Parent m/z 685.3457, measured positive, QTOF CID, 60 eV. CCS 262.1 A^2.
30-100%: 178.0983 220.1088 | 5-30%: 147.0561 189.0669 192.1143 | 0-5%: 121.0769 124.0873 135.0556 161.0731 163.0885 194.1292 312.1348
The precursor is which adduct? [2M+H]+. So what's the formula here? C18H22N4O3. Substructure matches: amide; lactam; phenol; benzene ring; pyrazole. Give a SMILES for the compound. Cc1ccc(O)c(NC(=O)C2CCC(=O)N(C)C2c2cnn(C)c2)c1.
